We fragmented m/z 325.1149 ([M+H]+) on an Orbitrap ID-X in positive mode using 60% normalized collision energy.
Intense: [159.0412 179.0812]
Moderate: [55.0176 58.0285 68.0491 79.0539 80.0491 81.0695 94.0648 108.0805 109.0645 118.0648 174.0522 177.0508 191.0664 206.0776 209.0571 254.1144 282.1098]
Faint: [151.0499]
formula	C16H15F3N2O2
smiles	CN1C(=O)NC(c2cccc(C(F)(F)F)c2)C2=C1CCCC2=O
